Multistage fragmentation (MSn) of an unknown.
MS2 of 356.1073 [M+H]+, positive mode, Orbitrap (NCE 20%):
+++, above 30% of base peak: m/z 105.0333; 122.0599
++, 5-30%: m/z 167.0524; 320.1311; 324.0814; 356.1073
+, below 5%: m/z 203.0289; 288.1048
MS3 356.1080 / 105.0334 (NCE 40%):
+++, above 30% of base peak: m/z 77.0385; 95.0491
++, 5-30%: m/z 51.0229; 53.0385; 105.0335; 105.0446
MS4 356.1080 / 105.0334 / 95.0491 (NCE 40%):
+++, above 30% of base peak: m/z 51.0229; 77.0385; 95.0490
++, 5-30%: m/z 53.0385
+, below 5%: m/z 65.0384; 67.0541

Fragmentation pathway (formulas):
C17H23ClNO3S+, minus C10H18ClNO2S gives C7H5O+
{"formula": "C17H22ClNO3S", "class": "Benzoic acids and derivatives", "smiles": "COC(=O)CCCCC1SCC(NC(=O)c2ccccc2)C1Cl"}
